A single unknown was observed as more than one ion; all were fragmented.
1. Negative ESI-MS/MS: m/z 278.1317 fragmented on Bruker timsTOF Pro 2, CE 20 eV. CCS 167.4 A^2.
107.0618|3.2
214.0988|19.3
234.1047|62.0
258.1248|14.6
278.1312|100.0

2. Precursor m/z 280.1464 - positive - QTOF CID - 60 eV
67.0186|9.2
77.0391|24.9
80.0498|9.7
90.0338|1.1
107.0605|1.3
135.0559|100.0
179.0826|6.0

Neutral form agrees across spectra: 279.1390 from 278.1317 as [M-H]-, 279.1391 from 280.1464 as [M+H]+.
Q: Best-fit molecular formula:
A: C14H18FN3O2
Q: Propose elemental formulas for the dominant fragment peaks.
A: from the [M+H]+ precursor, 179.0826 C9H11N2O2+; 80.0498 C5H6N+
Q: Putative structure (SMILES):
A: CC1Cc2c(C(=O)N3CCC=C(F)C3)n[nH]c2C(C)O1
